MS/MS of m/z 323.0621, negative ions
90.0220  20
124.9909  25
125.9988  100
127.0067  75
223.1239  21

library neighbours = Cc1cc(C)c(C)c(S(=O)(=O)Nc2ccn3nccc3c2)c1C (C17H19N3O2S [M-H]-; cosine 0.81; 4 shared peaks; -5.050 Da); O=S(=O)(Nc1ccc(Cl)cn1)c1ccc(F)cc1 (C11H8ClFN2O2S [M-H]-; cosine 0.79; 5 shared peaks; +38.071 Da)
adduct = [M-H]-
neutral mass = 324.0699
candidate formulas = C8H16F3N2O6P (-1.3 ppm), C15H17ClN2O2S (-1.7 ppm), C10H20ClF2O5P (-3.4 ppm), C11H18FN2O4PS (-4.7 ppm); 47 CHNOPSFCl formulas within 5 ppm
formula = C15H17ClN2O2S
precursor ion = C15H16ClN2O2S-
smiles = Cc1cc(C)c(C)c(S(=O)(=O)Nc2ccc(Cl)cn2)c1C
name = N-(5-chloro-2-pyridinyl)-2,3,5,6-tetramethylbenzenesulfonamide
instrument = Orbitrap ID-X
collision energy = NCE 60
